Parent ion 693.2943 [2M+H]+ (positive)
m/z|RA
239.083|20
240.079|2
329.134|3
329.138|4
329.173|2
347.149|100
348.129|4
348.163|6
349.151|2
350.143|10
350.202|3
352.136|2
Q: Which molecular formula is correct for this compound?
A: C20H18N4O2
Q: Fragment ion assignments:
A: 347.149 C20H19N4O2+, 329.138 C20H17N4O+, 239.083 C14H11N2O2+
Q: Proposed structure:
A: Cc1ncccc1C(=O)Nc1cccc(C(=O)NCc2ccccn2)c1
Q: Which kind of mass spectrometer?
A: Bruker timsTOF Pro 2
Q: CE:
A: stepped 20/40/60 eV
